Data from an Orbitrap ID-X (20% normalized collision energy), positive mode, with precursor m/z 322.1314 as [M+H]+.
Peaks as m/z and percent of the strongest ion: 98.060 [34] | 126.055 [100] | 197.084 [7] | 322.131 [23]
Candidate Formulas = C16H20ClN3O2 (-0.9 ppm), C13H24Cl2F3N (+1.0 ppm), C11H20ClF4N3O (+3.2 ppm); 21 CHNOPSFCl formulas within 5 ppm
Formula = C16H20ClN3O2
Groups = amide; lactam; aniline nitrogen; benzene ring; piperazine; aryl chloride
Smiles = O=C(CN1CCCC1=O)N1CCN(c2cccc(Cl)c2)CC1
